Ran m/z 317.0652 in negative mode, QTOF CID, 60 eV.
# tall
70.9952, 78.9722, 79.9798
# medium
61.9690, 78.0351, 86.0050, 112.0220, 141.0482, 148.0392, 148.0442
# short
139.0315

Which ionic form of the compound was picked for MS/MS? [M-H]-. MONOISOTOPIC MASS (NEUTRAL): 318.0708. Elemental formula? C12H18N2O4S2. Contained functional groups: carboxylic acid, sulfonamide, thiazole. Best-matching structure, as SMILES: Cc1sc(CCNS(=O)(=O)CCC2CC2)nc1C(=O)O.
